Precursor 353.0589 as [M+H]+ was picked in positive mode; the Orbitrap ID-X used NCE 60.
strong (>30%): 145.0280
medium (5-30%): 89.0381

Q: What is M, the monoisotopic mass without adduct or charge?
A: 352.0518
Q: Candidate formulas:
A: C18H12N2O4S (-0.4 ppm), C26H8O2 (-2.3 ppm), C12H15Cl2F5N2 (-4.6 ppm); 72 CHNOPSFCl formulas within 5 ppm
Q: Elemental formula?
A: C18H12N2O4S
Q: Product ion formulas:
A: 89.0381 C7H5+
Q: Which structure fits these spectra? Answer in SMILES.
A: COC(=O)c1ccc2nc(NC(=O)c3cc4ccccc4o3)sc2c1
